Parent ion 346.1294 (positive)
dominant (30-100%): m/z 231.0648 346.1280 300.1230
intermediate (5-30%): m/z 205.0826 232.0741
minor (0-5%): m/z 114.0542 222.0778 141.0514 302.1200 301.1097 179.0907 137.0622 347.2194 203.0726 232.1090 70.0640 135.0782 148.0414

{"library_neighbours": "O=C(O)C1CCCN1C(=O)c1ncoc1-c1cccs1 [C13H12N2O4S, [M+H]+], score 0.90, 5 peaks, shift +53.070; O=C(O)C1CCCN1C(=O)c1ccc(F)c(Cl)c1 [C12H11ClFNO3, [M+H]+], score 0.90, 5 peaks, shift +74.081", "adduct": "[M+H]+", "candidate_formulas": "C13H22F3NO4S (-0.1 ppm), C9H21F2N7OS2 (+1.2 ppm), C18H19NO6 (+2.6 ppm), C13H19F4NO5 (+6.3 ppm); 64 CHNOPSFCl formulas within 10 ppm", "formula": "C18H19NO6", "smiles": "COc1ccccc1OCc1ccc(C(=O)N2CCCC2C(=O)O)o1", "instrument": "Bruker timsTOF Pro 2", "collision_energy": "20 eV", "ccs": "181.5"}
